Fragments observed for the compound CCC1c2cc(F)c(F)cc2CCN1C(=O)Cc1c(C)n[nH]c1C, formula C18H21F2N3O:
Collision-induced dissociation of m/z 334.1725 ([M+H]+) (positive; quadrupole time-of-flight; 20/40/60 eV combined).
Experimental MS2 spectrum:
| m/z | rel. int. | ion |
|---|---|---|
| 334.1734 | 999 | C18H22F2N3O+ |
| 109.0765 | 669 | C6H9N2+ |
| 153.0512 | 78 | C9H7F2+ |
| 181.0819 | 70 | C11H11F2+ |
| 137.0714 | 64 | C7H9N2O+ |
| 127.0358 | 56 | C7H5F2+ |
| 168.0625 | 46 | C9H8F2N+ |
| 69.0572 | 44 | C4H7N+ |
| 68.0496 | 43 | C4H6N+ |
| 141.0518 | 42 | C8H7F2+ |
| 198.1093 | 35 | C11H14F2N+ |
| 133.0453 | 31 | C9H6F+ |
| 146.0525 | 20 |  |
